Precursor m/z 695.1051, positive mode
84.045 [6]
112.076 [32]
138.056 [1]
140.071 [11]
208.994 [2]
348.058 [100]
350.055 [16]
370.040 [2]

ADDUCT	[2M+H]+
NEUTRAL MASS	347.0495
FORMULA	C16H14ClN3O2S
FRAGMENTS	112.076 C6H10NO+, 84.045 C4H6NO+
SMILES	CCN1CC(c2nc(-c3sc4ccccc4c3Cl)no2)CC1=O
INSTRUMENT	Bruker timsTOF Pro 2
COLLISION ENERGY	stepped 20/40/60 eV
CCS	241.9
